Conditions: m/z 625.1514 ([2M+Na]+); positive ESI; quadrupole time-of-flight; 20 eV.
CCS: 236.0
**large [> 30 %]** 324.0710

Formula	C13H19NO3S2
Fragments	324.0710 C13H19NNaO3S2+
